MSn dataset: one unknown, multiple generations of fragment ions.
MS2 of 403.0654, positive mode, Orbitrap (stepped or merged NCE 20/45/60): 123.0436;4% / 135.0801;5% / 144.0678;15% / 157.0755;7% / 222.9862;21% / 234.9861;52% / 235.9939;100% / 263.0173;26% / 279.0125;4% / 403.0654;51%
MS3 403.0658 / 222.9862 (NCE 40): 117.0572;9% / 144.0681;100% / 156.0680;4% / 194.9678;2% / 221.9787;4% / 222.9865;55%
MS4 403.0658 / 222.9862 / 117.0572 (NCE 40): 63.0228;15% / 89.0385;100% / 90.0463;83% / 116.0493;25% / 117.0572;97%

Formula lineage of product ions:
C19H20BrN2O3+, minus C10H12O3 gives C9H8BrN2+
{"adduct": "[M+H]+", "formula": "C19H19BrN2O3", "smiles": "COc1ccc(OCC(O)Cn2cnc(-c3ccc(Br)cc3)c2)cc1"}
